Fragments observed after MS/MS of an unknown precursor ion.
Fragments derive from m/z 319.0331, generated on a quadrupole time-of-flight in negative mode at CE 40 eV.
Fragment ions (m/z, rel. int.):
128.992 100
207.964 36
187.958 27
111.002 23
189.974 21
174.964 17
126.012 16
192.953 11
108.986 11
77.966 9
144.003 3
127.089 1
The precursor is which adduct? [M-H]-. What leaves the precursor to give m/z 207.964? C6H9NO. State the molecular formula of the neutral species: C12H14ClFN2O3S. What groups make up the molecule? amide, sulfonamide, benzene ring, aryl fluoride, aryl chloride. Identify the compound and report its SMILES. NC(=O)CC1(CNS(=O)(=O)c2ccc(Cl)cc2F)CC1. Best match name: 2-{1-[(4-chloro-2-fluorobenzenesulfonamido)methyl]cyclopropyl}acetamide.
